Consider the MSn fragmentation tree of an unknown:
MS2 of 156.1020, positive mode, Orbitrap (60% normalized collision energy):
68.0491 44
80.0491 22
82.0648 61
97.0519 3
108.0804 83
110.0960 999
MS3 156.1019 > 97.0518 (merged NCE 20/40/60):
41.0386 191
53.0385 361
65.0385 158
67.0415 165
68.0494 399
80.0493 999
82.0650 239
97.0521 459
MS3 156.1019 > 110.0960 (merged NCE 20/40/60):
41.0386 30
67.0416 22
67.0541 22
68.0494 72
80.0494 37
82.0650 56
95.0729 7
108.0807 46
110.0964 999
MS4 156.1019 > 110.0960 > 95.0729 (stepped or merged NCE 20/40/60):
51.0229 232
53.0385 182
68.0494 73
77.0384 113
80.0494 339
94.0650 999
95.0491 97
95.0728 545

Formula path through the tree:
C8H14NO2+ -(C3H7O)-> C5H7NO+
C8H14NO2+ -(CH2O2)-> C7H12N+ -(CH3)-> C6H9N+
adduct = [M+H]+
formula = C8H13NO2
smiles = O=C(O)C12CCCN1CCC2
